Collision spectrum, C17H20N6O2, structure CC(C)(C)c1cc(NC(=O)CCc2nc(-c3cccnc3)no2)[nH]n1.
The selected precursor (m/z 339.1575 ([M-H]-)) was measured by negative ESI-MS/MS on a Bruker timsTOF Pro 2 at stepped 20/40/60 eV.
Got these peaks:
96.0092,5 138.1039,42 148.0520,5 149.0592,3 150.1032,3 164.0831,16 192.1146,31 193.1130,5 339.1575,100
CCS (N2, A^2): 195.7
